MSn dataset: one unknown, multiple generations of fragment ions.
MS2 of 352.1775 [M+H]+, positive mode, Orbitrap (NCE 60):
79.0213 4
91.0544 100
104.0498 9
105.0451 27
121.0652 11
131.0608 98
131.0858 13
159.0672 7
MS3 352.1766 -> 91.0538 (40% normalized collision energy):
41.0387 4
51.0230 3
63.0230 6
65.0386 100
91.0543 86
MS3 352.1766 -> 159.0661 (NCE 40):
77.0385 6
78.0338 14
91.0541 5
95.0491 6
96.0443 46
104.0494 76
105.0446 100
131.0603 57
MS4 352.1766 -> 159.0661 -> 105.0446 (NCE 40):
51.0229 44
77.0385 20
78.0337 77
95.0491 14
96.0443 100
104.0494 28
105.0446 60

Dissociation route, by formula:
C19H22N5O2+ -(C12H15N5O2)-> C7H7+
C19H22N5O2+ -(C11H15NO2)-> C8H7N4+ -(C2H2N2)-> C6H5N2+
FORMULA	C19H21N5O2
SMILES	CC(O)(CCc1ccccc1)C(=O)NCc1nc(-c2ccccn2)n[nH]1
